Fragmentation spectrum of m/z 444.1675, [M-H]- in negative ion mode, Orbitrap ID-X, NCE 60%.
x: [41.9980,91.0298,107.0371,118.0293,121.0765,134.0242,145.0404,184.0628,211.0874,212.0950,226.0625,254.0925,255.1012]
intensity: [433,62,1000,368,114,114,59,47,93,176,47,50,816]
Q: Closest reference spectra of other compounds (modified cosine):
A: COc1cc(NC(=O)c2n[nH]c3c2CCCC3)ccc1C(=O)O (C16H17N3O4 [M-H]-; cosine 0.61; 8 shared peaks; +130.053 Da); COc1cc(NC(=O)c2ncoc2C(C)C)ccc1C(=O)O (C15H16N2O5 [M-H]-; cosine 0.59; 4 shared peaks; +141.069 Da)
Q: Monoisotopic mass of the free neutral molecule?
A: 445.1750
Q: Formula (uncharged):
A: C24H23N5O4
Q: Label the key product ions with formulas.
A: 254.0925 C14H12N3O2-, 211.0874 C13H11N2O-, 145.0404 C8H5N2O-, 134.0242 C7H4NO2-, 121.0765 C7H9N2-, 118.0293 C7H4NO-, 91.0298 C5H3N2-, 41.9980 CNO-
Q: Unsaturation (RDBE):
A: 16
Q: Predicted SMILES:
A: COc1ccc(-c2nnc(COc3ccc(NC(=O)c4n[nH]c5c4CCCC5)cc3)o2)cc1
